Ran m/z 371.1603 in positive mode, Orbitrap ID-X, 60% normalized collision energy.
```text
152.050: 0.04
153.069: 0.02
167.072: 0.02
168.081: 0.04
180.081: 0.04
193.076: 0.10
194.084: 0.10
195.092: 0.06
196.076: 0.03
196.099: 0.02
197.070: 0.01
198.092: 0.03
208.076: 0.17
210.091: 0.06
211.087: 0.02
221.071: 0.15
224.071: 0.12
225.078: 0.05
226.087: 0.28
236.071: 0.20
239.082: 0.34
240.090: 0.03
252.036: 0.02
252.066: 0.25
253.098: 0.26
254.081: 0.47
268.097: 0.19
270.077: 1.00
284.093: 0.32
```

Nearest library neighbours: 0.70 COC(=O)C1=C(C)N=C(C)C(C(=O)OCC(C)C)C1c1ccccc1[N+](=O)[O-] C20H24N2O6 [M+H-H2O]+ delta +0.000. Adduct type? [M+H]+. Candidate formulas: C20H22N2O5 (+0.4 ppm), C13H28ClN4O4P (-1.7 ppm), C17H26ClF3O3 (+2.1 ppm); 41 CHNOPSFCl formulas within 5 ppm. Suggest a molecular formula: C20H22N2O5. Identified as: Dehydronitrosonisoldipine. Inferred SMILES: COC(=O)c1c(C)nc(C)c(C(=O)OCC(C)C)c1-c1ccccc1N=O.
